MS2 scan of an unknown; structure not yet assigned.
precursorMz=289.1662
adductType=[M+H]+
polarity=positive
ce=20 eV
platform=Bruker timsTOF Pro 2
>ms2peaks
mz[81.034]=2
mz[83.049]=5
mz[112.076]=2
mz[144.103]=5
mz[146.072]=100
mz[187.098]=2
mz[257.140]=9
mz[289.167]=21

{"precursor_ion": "C15H21N4O2+", "neutral_losses": "CH4O (methanol) to 257.140", "formula": "C15H20N4O2", "groups": "methoxy; secondary amine; benzene ring", "smiles": "C1COCC1(CNCc1nncn1-c1ccccc1)OC"}
